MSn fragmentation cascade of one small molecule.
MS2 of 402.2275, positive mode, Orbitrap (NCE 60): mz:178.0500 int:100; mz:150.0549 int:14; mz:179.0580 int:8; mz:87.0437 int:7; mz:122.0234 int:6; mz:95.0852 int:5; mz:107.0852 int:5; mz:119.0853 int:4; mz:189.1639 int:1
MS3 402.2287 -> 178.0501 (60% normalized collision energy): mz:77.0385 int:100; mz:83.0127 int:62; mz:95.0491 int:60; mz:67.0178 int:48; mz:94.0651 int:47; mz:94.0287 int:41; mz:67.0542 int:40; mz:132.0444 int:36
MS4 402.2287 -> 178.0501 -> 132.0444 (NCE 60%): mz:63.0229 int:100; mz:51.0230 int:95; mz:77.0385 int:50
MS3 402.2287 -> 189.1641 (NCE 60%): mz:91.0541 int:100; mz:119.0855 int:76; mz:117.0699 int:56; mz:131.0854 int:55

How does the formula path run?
C23H32NO5+ -(C14H24O2)-> C9H8NO3+ -(CH2O2)-> C8H6NO+
C23H32NO5+ -(C9H11NO5)-> C14H21+
Question: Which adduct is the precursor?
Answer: [M+H]+
Question: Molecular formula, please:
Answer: C23H31NO5
Question: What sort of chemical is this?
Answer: Isoindolines
Question: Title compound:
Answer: Chartarlactam J
Question: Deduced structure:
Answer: CC1CCC2C(C)(C)C(O)C(O)CC2(C)C12Cc1c(O)cc3c(c1O2)CNC3=O
Question: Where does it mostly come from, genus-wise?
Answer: Stachybotrys
